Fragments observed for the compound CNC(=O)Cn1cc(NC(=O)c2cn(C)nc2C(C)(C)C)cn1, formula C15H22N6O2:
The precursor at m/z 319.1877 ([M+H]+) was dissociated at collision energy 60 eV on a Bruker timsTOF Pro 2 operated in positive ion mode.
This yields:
{"mz": [80.0503, 83.0612, 95.0608, 96.0680, 106.0656, 107.0616, 109.0402, 109.0763, 121.0767, 122.0843, 123.0557, 132.0687, 137.0714, 147.0924, 150.0795, 165.1027], "h": [0.096, 0.081, 0.197, 0.110, 0.208, 0.208, 0.312, 0.094, 0.363, 0.595, 0.944, 0.116, 0.110, 0.237, 0.281, 1.000], "annotation": ["", "C4H7N2+", "", "", "C7H8N+", "", "C5H5N2O+", "", "C7H9N2+", "C7H10N2+", "C6H7N2O+", "C8H8N2+", "", "C9H11N2+", "", "C9H13N2O+"]}
Collision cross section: 188.0
